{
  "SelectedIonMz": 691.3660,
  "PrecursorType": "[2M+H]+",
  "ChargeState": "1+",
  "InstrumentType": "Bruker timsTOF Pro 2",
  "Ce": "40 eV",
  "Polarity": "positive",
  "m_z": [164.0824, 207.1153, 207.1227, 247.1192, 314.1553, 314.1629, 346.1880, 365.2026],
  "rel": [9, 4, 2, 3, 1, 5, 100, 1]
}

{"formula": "C17H23N5O3", "smiles": "CCc1cncc(C(=O)N2CC(OC)CC2c2n[nH]c(=O)n2CC)c1"}
